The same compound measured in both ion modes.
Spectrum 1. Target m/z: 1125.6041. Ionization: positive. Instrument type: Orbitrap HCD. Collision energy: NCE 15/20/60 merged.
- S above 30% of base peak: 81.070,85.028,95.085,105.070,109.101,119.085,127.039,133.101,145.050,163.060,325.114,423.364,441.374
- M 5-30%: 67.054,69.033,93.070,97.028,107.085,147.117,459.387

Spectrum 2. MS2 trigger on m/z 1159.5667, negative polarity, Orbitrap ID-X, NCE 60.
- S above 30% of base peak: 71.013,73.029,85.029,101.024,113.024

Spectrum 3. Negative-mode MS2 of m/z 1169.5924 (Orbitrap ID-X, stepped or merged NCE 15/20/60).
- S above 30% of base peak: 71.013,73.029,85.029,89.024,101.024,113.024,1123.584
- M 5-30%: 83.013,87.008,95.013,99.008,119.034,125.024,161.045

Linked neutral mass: 1124.5968 from 1125.6041 as [M+H]+, 1124.5973 from 1159.5667 as [M+Cl]-, 1124.5942 from 1169.5924 as [M+HCOO]-
FORMULA: C54H92O24
FRAGMENTS: from the [M+H]+ precursor, 325.114 C12H21O10+; 163.060 C6H11O5+; 145.050 C6H9O4+; 127.039 C6H7O3+; 85.028 C4H5O2+
CLASS: Lipids and lipid-like molecules > Steroids and steroid derivatives > Steroidal glycosides
NP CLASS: Terpenoids > Triterpenoids
SMILES: CC(CCC(OC1OC(CO)C(O)C(O)C1OC1OC(CO)C(O)C(O)C1O)C(C)(C)O)C1CCC2(C)C3CC=C4C(CCC(OC5OC(COC6OC(CO)C(O)C(O)C6O)C(O)C(O)C5O)C4(C)C)C3(C)C(O)CC12C
NAME: Mogroside IV
